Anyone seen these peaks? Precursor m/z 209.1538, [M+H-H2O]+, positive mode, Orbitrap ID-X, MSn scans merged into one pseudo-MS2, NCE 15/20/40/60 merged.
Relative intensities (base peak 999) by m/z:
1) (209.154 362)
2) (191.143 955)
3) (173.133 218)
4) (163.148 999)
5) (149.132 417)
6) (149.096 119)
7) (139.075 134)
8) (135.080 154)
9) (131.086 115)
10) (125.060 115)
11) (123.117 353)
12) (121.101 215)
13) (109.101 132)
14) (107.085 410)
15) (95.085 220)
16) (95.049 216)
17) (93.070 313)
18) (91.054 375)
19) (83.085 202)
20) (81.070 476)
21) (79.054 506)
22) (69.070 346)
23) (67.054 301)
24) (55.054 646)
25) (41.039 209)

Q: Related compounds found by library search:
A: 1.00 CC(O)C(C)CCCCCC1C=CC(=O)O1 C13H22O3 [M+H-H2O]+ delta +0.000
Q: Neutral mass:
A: 226.1569
Q: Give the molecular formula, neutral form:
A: C13H22O3
Q: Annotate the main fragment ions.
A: 191.143 C13H19O+, 163.148 C12H19+, 55.054 C4H7+
Q: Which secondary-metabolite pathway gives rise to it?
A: Polyketides / Miscellaneous polyketides
Q: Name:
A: (2S)-2-(6-hydroxy-6-methyloctyl)-2H-furan-5-one
Q: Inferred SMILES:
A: CCC(C)(O)CCCCCC1C=CC(=O)O1
